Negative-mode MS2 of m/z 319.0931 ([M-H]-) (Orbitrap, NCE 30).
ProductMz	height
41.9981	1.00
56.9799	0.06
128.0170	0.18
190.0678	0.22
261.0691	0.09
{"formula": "C13H18F2N2O3S", "fragments": "41.9981 CNO-", "smiles": "COCc1ncc(C(=O)NCC2(O)CCC(F)(F)CC2)s1"}
